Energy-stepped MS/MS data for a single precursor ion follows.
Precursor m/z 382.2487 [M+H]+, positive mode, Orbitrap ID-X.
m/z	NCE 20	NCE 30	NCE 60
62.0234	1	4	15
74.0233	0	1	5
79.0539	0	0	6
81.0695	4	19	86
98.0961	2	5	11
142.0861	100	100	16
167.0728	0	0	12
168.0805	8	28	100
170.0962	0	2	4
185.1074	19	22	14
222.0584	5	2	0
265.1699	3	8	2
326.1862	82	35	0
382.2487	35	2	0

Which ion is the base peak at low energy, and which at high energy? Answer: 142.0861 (C7H12NO2+) and 168.0805 (C12H10N+), respectively.
Which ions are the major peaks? 326.1862 C19H24N3O2+; 185.1074 C12H13N2+; 168.0805 C12H10N+; 167.0728 C12H9N+; 142.0861 C7H12NO2+; 98.0961 C6H12N+; 81.0695 C6H9+; 62.0234 CH4NO2+. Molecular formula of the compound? C23H31N3O2. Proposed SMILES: CC(C)(C)OC(=O)NC1CCC(NCc2cccc(-c3ccncc3)c2)CC1.
